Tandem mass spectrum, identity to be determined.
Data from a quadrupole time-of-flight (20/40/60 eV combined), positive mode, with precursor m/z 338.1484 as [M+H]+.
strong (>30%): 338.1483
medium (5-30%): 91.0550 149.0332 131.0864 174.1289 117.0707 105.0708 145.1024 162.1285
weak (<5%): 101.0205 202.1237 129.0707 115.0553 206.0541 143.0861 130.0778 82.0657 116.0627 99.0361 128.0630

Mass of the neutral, [M+H]+ basis: 338.1484 - 1.0073 = 337.1411 Da
Formula: C17H18F3N3O, +2.7 ppm, RDBE 9 (one of 50 candidates at 10 ppm).
Annotated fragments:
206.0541 C7H7F3N3O+, loss of C10H12
202.1237 C13H16NO+, loss of C4H3F3N2
149.0332 C5H4F3N2+, loss of C12H15NO
Structural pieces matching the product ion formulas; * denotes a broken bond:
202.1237 *CC(=O)N1CCC(Cc2ccccc2)C1
149.0332 *Cn1ccc(C(F)(F)F)n1
Output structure O=C(Cn1ccc(C(F)(F)F)n1)N1CCC(Cc2ccccc2)C1, formula C17H18F3N3O.
